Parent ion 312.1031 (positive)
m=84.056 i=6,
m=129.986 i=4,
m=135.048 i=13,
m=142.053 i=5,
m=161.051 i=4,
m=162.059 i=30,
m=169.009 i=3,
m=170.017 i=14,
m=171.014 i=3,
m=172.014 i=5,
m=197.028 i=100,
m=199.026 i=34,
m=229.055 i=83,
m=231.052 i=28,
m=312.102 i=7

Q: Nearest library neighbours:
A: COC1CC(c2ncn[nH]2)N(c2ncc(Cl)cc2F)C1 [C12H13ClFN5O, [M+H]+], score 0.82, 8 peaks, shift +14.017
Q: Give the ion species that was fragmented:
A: [M+H]+
Q: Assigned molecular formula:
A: C13H15ClFN5O
Q: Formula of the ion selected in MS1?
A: C13H16ClFN5O+
Q: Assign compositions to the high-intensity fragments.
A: 229.055 C10H11ClFN2O+, 197.028 C9H7ClFN2+, 170.017 C8H6ClFN+, 162.059 C9H7FN2+, 161.051 C9H6FN2+, 129.986 C5H2ClFN+, 84.056 C3H6N3+
Q: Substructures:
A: methoxy, pyridine, pyrrolidine, aryl fluoride, aryl chloride
Q: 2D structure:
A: COC1CC(c2nncn2C)N(c2ncc(Cl)cc2F)C1
Q: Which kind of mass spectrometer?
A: Bruker timsTOF Pro 2
Q: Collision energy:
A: 20/40/60 eV combined
Q: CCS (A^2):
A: 167.9
